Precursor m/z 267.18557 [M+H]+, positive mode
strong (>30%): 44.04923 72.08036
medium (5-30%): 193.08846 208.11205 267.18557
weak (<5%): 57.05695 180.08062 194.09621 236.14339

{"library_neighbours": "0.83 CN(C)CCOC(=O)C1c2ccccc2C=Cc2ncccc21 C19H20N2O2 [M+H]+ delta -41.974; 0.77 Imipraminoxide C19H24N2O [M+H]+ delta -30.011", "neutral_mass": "266.1783", "candidate_formulas": "C18H22N2 (0.0 ppm), C8H20F2N8 (+1.5 ppm), C10H26N4O2S (+2.4 ppm), C15H23FN2O (-4.3 ppm)", "formula": "C18H22N2", "class": "Organoheterocyclic compounds > Benzazepines > Dibenzazepines", "groups": "secondary amine; aniline nitrogen; benzene ring", "smiles": "c1ccc2c(c1)CCc1ccccc1N2CCCNC", "name": "desipramine", "instrument": "Orbitrap ID-X", "collision_energy": "merged NCE 20/30/60"}
